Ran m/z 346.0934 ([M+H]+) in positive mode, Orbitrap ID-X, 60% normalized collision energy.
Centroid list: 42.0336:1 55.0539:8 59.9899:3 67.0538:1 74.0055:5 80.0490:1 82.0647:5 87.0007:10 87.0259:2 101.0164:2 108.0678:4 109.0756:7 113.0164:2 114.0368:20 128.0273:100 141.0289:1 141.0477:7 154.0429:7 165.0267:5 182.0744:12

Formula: C13H14F3N5OS
Smiles: n1sc(N2CCC(Oc3nccc(C(F)(F)F)n3)CC2)nc1C
